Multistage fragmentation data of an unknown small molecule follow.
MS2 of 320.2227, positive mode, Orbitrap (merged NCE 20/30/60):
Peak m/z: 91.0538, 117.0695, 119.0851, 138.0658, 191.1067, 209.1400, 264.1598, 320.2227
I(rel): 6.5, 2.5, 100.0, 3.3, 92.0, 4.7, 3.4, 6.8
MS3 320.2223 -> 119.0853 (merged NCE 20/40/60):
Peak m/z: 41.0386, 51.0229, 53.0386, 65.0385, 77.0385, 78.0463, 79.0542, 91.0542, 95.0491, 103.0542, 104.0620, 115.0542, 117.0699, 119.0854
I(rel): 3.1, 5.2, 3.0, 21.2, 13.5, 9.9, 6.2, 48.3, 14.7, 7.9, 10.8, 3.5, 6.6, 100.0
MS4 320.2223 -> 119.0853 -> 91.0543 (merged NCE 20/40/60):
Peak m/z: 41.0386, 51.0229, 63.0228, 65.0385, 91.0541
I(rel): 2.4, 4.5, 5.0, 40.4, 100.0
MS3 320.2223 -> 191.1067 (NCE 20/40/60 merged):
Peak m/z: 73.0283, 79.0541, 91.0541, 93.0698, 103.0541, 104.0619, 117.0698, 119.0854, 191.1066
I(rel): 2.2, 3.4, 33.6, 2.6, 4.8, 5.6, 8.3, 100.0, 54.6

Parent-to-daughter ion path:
C19H30NO3+ -(C10H19NO3)-> C9H11+ -(C2H4)-> C7H7+
C19H30NO3+ -(C7H15NO)-> C12H15O2+
1. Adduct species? [M+H]+
2. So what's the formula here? C19H29NO3
3. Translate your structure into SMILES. O1CCOC1c1cc(C)c(CNC2CCOC(C)(C)C2)cc1C
